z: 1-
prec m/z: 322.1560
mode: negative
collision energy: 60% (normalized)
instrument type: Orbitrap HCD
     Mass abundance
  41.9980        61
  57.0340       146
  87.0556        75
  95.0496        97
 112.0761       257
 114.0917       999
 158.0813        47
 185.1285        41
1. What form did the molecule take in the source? [M-H]-
2. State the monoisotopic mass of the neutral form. 323.1645
3. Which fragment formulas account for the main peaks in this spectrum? 114.0917 C6H12NO-, 112.0761 C6H10NO-, 57.0340 C3H5O-
4. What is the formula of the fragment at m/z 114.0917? C6H12NO-
5. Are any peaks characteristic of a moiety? 41.9980 = cyanate
6. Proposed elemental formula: C16H22FN3O3
7. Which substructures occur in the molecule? urea, carbamate, benzene ring, aryl fluoride
8. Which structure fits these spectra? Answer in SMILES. CCNC(=O)NC1CCCC(OC(=O)Nc2ccc(F)cc2)C1
